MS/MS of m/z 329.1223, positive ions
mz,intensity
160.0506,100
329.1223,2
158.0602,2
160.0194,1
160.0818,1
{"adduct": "[M+H]+", "formula": "C14H15F3N4O2", "fragments": "160.0506 C8H6N3O+", "smiles": "c12cc(NC(=O)N3CCC(O)(C(F)(F)F)CC3)ccn1ccn2", "instrument": "Orbitrap ID-X", "collision_energy": "30% (normalized)"}
